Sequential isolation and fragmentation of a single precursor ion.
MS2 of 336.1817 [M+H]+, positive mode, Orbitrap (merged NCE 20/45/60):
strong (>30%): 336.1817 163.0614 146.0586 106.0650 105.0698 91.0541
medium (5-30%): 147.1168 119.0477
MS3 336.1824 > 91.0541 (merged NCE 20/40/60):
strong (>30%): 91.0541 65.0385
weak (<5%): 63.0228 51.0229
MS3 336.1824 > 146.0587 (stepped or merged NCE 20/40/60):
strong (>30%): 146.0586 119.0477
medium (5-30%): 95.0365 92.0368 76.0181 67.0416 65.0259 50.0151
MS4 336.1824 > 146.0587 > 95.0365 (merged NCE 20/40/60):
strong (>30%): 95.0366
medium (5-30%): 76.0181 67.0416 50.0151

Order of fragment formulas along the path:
C19H22N5O+ -(C12H15N5O)-> C7H7+
C19H22N5O+ -(C12H16NO)-> C7H6N4+
Formula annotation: C19H21N5O. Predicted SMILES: CC(C)(C)C(NC(=O)c1ccnc(-n2cncn2)c1)c1ccccc1.
